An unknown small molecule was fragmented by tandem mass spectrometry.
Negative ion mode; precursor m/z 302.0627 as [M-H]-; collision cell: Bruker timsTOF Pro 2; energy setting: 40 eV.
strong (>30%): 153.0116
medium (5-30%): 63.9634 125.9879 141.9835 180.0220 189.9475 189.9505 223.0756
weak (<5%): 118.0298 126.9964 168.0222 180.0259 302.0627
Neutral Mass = 303.0696
Fragments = 126.9964 C6H4ClO-, 125.9879 C6H3ClO-, 63.9634 O2S-
Formula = C13H18ClNO3S
Groups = methoxy; sulfonamide; benzene ring; aryl chloride
Smiles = COc1cc(S(=O)(=O)NC2CCCCC2)ccc1Cl
